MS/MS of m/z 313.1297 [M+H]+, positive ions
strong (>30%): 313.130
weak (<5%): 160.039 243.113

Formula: C16H16N4O3. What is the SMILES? Cc1ccc2oc(C(=O)N3CCCCC3c3ncon3)cc2n1. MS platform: Orbitrap ID-X. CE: 15% (normalized).
